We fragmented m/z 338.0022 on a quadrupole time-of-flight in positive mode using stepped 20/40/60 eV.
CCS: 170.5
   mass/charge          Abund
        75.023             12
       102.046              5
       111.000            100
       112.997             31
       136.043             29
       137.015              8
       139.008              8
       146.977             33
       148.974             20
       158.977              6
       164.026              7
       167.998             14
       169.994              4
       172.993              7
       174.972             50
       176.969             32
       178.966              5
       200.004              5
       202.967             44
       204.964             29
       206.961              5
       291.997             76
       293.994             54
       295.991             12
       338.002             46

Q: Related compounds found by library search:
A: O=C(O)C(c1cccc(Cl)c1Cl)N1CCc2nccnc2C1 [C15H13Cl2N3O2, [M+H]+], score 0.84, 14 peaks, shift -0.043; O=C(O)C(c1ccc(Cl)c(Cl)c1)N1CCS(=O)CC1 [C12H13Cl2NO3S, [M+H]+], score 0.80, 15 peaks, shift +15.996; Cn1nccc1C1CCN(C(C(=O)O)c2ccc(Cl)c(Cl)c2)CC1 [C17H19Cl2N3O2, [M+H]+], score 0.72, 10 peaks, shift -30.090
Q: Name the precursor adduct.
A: [M+H]+
Q: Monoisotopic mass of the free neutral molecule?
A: 336.9942
Q: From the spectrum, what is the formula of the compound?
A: C12H13Cl2NO4S
Q: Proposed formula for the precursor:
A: C12H14Cl2NO4S+
Q: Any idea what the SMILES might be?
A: O=C(O)C(c1cccc(Cl)c1Cl)N1CCS(=O)(=O)CC1
